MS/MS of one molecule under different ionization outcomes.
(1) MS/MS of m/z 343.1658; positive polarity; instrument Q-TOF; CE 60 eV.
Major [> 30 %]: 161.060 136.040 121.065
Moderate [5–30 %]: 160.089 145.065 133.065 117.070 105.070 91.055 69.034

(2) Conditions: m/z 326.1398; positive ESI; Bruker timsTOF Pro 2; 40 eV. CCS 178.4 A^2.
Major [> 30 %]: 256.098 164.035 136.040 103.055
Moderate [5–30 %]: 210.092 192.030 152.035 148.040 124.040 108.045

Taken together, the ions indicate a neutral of 325.1320 from 343.1658 as [M+NH4]+, 325.1325 from 326.1398 as [M+H]+.
Formula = C19H19NO4
Fragments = from the [M+H]+ precursor, 256.098 C15H14NO3+, 164.035 C8H6NO3+, 152.035 C7H6NO3+, 136.040 C7H6NO2+, 103.055 C8H7+
Smiles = CC(C)Oc1ccc(C(=O)O)cc1NC(=O)C1Cc2ccccc21
